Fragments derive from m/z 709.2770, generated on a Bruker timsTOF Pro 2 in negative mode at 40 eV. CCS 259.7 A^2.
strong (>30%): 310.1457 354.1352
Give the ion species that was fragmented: [2M-H]-. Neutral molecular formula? C20H21NO5. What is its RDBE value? 11. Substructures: carboxylic acid, amide, benzene ring, morpholine. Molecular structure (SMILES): O1CCN(C(=O)c2ccc(COc3ccccc3)cc2)C(CC(=O)O)C1.
